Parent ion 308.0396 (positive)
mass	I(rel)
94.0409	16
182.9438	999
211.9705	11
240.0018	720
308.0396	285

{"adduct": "[M+H]+", "neutral_mass": "307.0320", "formula": "C13H14BrN3O", "fragments": "240.0018 C10H11BrNO+, 182.9438 C7H4BrO+", "smiles": "O=C(NCCCn1ccnc1)c1ccccc1Br", "instrument": "Orbitrap ID-X", "collision_energy": "merged NCE 15/20/30/60"}
